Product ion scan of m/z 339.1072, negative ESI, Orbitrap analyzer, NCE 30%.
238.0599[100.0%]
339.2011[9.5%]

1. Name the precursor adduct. [M-H]-
2. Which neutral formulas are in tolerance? C20H18ClFN2 (+0.7 ppm), C15H15F3N4O2 (-0.7 ppm), C13H26ClN2O2PS (+1.1 ppm), C12H21F5O3S (+3.9 ppm); 39 CHNOPSFCl formulas within 5 ppm
3. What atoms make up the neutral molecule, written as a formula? C15H15F3N4O2
4. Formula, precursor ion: C15H14F3N4O2-
5. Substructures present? alcohol, urea, benzene ring, trifluoromethyl
6. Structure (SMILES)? CC(CO)NC(=O)Nc1cnc(-c2cccc(C(F)(F)F)c2)cn1
